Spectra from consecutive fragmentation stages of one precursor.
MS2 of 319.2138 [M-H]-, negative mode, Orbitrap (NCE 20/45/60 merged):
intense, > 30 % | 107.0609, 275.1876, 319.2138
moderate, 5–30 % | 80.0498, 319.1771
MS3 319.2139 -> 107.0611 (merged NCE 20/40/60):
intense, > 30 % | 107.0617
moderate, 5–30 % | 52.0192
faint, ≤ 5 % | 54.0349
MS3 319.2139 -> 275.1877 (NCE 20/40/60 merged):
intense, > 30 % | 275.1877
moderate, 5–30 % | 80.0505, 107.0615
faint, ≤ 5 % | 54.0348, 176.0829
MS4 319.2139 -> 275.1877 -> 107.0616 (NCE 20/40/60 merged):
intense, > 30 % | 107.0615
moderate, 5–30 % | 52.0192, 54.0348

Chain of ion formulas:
C17H27N4O2- -(C11H20N2O2)-> C6H7N2-
C17H27N4O2- -(C2H4O)-> C15H23N4O- -(C9H16N2O)-> C6H7N2-
formula	C17H28N4O2
smiles	CC(C)CN1CCN(C(=O)c2n[nH]c3c2CC(C)OC3C)CC1
